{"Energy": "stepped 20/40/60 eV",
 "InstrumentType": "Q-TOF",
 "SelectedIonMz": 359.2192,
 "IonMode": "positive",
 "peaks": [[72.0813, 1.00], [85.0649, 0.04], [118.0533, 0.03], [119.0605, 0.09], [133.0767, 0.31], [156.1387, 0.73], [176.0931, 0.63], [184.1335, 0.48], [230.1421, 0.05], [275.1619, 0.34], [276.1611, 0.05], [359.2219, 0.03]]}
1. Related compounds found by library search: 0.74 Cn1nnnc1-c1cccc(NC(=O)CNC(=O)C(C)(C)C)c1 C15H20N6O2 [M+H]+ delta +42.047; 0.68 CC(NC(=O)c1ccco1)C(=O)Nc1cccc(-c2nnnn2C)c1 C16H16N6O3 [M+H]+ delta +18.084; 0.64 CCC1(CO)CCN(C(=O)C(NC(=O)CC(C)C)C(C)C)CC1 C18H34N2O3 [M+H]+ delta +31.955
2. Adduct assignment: [M+H]+
3. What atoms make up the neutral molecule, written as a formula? C18H26N6O2
4. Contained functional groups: amide; benzene ring
5. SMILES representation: O=C(Nc1cccc(-c2nnnn2C)c1)C(NC(=O)CC(C)C)C(C)C
